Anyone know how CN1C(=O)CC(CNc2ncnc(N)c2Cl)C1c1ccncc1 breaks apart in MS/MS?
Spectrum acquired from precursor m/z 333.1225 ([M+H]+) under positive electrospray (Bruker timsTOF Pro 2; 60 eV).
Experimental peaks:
77.0391 | 93 <C6H5+>; 80.0499 | 1000 <C5H6N+>; 91.0548 | 91; 92.0496 | 98 <C6H6N+>; 100.9906 | 140; 103.0543 | 166 <C8H7+>; 105.0450 | 361 <C6H5N2+>; 107.0602 | 142 <C6H7N2+>; 110.0603 | 148 <C6H8NO+>; 117.0575 | 492 <C8H7N+>; 118.0166 | 102; 118.0651 | 328 <C8H8N+>; 120.0811 | 147 <C8H10N+>; 121.0761 | 133 <C7H9N2+>; 130.0657 | 982 <C9H8N+>; 145.0277 | 218 <C4H6ClN4+>; 145.0768 | 124 <C9H9N2+>; 147.0914 | 98 <C9H11N2+>; 157.0281 | 644 <C5H6ClN4+>; 183.0435 | 99 <C7H8ClN4+>
CCS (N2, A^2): 177.4
